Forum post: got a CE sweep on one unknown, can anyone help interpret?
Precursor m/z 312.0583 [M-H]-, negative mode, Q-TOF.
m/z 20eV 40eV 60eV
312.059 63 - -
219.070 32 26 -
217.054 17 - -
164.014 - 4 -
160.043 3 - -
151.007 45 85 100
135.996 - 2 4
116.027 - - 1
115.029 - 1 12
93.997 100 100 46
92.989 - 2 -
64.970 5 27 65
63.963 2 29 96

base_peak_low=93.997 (CH4NO2S-); base_peak_high=151.007 (C7H4ClN2-)
fragments: 219.070 C12H12ClN2-; 217.054 C12H10ClN2-; 151.007 C7H4ClN2-; 115.029 C7H3N2-; 93.997 CH4NO2S-; 64.970 HO2S-; 63.963 O2S-
formula: C13H16ClN3O2S
smiles: CNS(=O)(=O)CC1CCCN1c1ccc(Cl)cc1C#N
